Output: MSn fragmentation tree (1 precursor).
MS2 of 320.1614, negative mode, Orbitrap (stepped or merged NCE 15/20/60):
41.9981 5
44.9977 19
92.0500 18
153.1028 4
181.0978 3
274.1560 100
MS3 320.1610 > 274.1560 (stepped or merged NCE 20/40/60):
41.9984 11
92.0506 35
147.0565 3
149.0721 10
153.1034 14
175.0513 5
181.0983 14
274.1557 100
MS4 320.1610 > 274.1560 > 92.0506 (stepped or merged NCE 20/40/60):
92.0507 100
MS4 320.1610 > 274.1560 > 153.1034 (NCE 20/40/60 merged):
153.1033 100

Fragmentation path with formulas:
C16H22N3O4- -(CH2O2)-> C15H20N3O2- -(C9H14N2O2)-> C6H6N-
C16H22N3O4- -(CH2O2)-> C15H20N3O2- -(C7H7NO)-> C8H13N2O-
{"adduct": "[M+HCOO]-", "formula": "C15H21N3O2", "smiles": "Cc1ncccc1C(=O)NCC(=O)NC1CCCCC1"}
